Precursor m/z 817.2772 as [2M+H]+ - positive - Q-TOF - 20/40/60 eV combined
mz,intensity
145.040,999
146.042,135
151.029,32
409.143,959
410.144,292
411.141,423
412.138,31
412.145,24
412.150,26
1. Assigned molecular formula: C22H21ClN4O2
2. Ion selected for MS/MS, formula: C44H43Cl2N8O4+
3. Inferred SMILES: O=C(c1ccc2[nH]cnc2c1)N1CCN(C(=O)C2(c3cccc(Cl)c3)CC2)CC1
